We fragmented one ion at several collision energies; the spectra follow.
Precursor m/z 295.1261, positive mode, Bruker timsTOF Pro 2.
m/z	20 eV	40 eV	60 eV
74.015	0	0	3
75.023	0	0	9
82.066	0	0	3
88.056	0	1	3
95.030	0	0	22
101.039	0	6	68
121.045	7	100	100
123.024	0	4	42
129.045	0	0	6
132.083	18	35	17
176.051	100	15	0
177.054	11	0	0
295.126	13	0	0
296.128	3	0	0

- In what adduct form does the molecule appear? [M+H]+
- Top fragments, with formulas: 132.083 C6H11FNO+, 95.030 C6H4F+
- Formula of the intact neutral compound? C15H16F2N2O2
- SMILES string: OCC1CC(F)CN1Cc1ncc(-c2ccc(F)cc2)o1
